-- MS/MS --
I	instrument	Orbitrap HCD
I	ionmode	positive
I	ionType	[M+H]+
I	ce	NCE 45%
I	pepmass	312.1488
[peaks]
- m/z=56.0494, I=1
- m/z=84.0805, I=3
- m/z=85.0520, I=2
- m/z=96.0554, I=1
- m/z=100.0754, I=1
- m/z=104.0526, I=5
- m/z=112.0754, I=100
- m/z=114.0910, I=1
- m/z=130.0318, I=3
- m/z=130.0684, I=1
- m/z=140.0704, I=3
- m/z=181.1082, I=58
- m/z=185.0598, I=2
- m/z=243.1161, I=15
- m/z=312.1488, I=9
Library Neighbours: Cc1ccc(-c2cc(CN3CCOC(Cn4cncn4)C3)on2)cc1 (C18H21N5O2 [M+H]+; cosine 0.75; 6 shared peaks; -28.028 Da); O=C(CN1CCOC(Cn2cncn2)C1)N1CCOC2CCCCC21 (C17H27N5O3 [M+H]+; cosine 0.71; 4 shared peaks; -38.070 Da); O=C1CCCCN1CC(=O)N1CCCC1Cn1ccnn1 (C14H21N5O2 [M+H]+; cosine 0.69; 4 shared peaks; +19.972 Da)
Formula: C13H21N5O2S
Fragments: 243.1161 C11H19N2O2S+; 181.1082 C8H13N4O+; 130.0318 C5H8NOS+; 112.0754 C6H10NO+; 104.0526 C4H10NS+
Groups: amide; tertiary amine; thioether; morpholine
Smiles: O=C(C1CN(CCn2nccn2)CCO1)N1CCSCC1
